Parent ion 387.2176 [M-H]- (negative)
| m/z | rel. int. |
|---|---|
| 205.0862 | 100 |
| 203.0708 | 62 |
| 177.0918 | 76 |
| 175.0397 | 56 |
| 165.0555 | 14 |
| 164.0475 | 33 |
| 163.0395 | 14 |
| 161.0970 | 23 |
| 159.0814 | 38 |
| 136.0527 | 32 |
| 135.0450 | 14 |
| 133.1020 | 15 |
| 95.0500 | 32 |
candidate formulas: C23H32O5 (-0.3 ppm), C19H28F4N4 (-0.3 ppm), C15H34ClFN4O4 (-1.0 ppm); 28 CHNOPSFCl formulas within 5 ppm
formula: C23H32O5
fragments: 205.0862 C12H13O3-; 203.0708 C12H11O3-; 177.0918 C11H13O2-
rdbe: 8
class: Carbonyl compounds
smiles: CC(=CCc1c(O)cc(C)c(C=O)c1O)C(O)CC1(C)C(C)CCC(=O)C1C
name: 2,4-dihydroxy-3-[(E)-4-hydroxy-3-methyl-5-(1,2,6-trimethyl-3-oxocyclohexyl)pent-2-enyl]-6-methylbenzaldehyde
instrument: Orbitrap ID-X
collision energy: NCE 60%
